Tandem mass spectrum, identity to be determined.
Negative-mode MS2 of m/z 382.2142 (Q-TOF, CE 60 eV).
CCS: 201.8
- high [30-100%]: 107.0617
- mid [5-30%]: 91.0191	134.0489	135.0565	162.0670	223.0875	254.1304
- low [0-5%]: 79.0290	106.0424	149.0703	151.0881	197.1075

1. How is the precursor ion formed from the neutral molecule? [M-H]-
2. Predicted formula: C22H29N3O3
3. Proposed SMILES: CC1Cc2c(C(=O)N(Cc3ccccc3)CC3(O)CCCC3)n[nH]c2C(C)O1
